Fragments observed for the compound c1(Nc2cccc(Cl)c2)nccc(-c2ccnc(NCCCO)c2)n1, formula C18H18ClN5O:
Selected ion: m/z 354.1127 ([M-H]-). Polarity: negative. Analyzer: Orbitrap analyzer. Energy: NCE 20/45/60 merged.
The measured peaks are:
mz = [151.0062, 260.0936, 269.0588, 281.0464, 294.0537, 295.0615, 296.0695, 308.0696, 354.1109]
intensity = [3, 3, 3, 2, 3, 3, 23, 3, 100]
assignment = ["", "C15H10N5-", "", "", "C15H9ClN5-", "", "C15H11ClN5-", "C16H11ClN5-", ""]
